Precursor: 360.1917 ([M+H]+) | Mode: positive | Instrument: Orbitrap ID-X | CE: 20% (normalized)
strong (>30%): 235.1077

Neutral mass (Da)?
359.1845
Which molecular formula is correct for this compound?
C19H25N3O4
For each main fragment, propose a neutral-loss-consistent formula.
235.1077 C12H15N2O3+
Detected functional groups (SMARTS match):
lactam, urea, benzene ring
Propose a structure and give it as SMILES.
O=C(NCC1CC(=O)N(c2ccc3c(c2)OCO3)C1)NC1CCCCC1
